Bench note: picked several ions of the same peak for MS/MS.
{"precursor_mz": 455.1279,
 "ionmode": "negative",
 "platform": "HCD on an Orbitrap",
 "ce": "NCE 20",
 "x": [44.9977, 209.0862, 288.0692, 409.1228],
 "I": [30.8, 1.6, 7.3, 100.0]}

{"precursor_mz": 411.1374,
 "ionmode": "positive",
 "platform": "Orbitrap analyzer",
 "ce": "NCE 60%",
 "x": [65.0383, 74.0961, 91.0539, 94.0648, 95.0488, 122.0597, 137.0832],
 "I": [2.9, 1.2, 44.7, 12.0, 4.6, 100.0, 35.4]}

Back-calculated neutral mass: 410.1297 from 455.1279 as [M+HCOO]-, 410.1301 from 411.1374 as [M+H]+.
- State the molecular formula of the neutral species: C22H22N2O4S
- Peak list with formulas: from the [M+H]+ precursor, 137.0832 C8H11NO+; 122.0597 C7H8NO+; 95.0488 C6H7O+; 94.0648 C6H8N+; 91.0539 C7H7+
- Please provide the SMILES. c1cccc(CNC(=O)c2ccc(S(=O)(=O)N(C)c3ccccc3OC)cc2)c1
